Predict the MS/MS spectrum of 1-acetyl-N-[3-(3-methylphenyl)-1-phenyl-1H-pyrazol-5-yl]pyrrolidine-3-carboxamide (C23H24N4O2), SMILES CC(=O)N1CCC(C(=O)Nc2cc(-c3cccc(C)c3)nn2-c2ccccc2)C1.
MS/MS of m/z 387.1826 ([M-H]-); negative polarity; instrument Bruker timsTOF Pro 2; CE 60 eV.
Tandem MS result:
M/Z,Int. %,ion
345.172,34,C21H21N4O-
302.131,33,C19H16N3O-
284.120,8,C19H14N3-
274.098,13,C17H12N3O-
251.131,16,C15H15N4-
249.118,13,
248.120,100,C16H14N3-
198.066,12,C11H8N3O-
196.076,12,
182.073,17,C11H8N3-
98.062,19,C5H8NO-
84.046,12,C4H6NO-
Collision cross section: 207.2
